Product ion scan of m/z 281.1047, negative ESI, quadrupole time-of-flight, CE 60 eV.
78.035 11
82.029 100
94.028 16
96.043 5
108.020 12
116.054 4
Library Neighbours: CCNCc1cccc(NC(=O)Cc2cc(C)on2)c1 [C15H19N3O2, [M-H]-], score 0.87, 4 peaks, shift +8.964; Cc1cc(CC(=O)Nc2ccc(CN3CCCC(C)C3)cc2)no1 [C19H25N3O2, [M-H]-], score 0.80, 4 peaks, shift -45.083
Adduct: [M-H]-
Formula: C15H14N4O2
Fragments: 108.020 C4H2N3O-; 94.028 C5H4NO-; 82.029 C4H4NO-; 78.035 C5H4N-
Rdbe: 11
Groups: amide; benzene ring; pyrazole
Smiles: Cc1cc(CC(=O)Nc2ccnn2-c2ccccc2)no1
